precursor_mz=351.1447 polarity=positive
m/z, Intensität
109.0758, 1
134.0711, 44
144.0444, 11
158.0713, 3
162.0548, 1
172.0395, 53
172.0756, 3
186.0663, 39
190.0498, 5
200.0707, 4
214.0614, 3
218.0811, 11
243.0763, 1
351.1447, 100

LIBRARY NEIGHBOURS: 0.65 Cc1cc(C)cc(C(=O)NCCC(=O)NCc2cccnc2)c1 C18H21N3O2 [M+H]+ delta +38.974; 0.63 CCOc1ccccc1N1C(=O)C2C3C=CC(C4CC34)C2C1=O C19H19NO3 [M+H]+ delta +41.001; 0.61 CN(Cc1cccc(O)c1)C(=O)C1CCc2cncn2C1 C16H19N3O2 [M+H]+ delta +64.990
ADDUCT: [M+H]+
NEUTRAL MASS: 350.1379
FORMULA: C19H18N4O3
FRAGMENTS: 218.0811 C12H12NO3+; 200.0707 C12H10NO2+; 190.0498 C10H8NO3+; 186.0663 C10H8N3O+; 172.0756 C11H10NO+; 172.0395 C10H6NO2+; 144.0444 C9H6NO+; 134.0711 C7H8N3+
SMILES: CCOc1ccccc1NC(=O)C1CC(=O)n2c(nc3ccccc32)N1
INSTRUMENT: Orbitrap ID-X
COLLISION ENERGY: stepped or merged NCE 15/20/60
